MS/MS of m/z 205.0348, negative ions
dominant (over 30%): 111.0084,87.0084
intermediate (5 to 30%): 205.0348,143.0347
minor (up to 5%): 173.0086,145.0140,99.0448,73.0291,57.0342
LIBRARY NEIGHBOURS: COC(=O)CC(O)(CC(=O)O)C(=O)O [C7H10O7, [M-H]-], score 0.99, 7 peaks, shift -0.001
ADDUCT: [M-H]-
CANDIDATE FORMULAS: C8H9ClF2N2 (-0.8 ppm), C6H5F3N4O (+2.6 ppm), C7H10O7 (-2.8 ppm), C8H11FO3S (+3.8 ppm)
FORMULA: C7H10O7
NAME: 3-Hydroxy-3-(methoxycarbonyl)pentanedioic acid
SMILES: COC(=O)C(O)(CC(=O)O)CC(=O)O
INSTRUMENT: Orbitrap ID-X
COLLISION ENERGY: 20% (normalized)
